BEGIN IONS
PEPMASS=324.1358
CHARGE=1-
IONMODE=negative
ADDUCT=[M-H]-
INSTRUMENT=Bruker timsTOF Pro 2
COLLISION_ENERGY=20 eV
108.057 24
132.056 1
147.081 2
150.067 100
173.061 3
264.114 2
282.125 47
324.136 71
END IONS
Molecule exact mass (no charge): 325.1426. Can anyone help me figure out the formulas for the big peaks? 282.125 C16H16N3O2-, 173.061 C11H9O2-, 150.067 C7H8N3O-, 108.057 C5H6N3-. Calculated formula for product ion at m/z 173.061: C11H9O2-. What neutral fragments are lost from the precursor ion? C2H2O (ketene) to 282.125. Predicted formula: C18H19N3O3. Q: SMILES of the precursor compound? CC(=O)Nc1cccnc1NC(=O)CC1CCOc2ccccc21.
